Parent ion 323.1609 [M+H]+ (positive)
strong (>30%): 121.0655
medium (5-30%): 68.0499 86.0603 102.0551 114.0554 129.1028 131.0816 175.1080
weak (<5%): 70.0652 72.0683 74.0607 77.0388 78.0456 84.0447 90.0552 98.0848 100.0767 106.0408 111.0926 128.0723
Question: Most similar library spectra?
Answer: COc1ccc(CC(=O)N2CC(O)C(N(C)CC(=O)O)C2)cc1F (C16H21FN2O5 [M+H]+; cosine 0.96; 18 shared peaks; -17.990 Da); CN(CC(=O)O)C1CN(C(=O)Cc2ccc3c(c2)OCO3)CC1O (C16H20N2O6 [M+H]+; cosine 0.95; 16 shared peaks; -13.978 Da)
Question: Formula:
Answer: C16H22N2O5
Question: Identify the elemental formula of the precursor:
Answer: C16H23N2O5+
Question: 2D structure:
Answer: COc1ccc(CC(=O)N2CC(O)C(N(C)CC(=O)O)C2)cc1
Question: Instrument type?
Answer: Bruker timsTOF Pro 2
Question: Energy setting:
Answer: 40 eV
Question: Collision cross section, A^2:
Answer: 175.3
